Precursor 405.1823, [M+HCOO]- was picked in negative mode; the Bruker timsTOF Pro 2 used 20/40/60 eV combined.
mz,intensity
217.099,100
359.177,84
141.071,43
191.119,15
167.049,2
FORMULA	C23H24N2O2
SMILES	C(CCc1ccccc1)NC(=O)CNC(=O)Cc1cccc2ccccc12
